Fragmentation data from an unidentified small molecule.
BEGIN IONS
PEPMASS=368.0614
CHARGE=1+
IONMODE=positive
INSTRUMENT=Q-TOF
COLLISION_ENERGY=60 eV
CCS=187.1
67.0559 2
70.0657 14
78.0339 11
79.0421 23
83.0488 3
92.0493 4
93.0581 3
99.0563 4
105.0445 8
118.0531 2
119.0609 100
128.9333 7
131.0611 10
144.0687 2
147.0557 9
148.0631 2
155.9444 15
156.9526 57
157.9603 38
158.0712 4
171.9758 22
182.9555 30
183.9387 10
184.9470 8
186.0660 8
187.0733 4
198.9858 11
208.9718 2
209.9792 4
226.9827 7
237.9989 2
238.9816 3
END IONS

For [M+H]+ the neutral molecule weighs 368.0614 - 1.0073 = 367.0541.
The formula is C15H18BrN3O3 (+2.6 ppm, RDBE 8).
Main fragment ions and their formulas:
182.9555 C6H4BrN2+, loss of C9H15NO3
157.9603 C5H5BrN+, loss of C10H14N2O3
156.9526 C5H4BrN+, loss of C10H15N2O3
119.0609 C7H7N2+, loss of C8H12BrNO3
79.0421 C5H5N+, loss of C10H14BrN2O3
Product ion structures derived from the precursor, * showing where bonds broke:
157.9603 *c1ccncc1Br
156.9526 *c1ccncc1Br
79.0421 *c1ccncc1*
Assigned: 3-bromo-N-[1-(oxan-4-yl)-2-oxopyrrolidin-3-yl]pyridine-4-carboxamide / C15H18BrN3O3 / O=C(NC1CCN(C2CCOCC2)C1=O)c1ccncc1Br
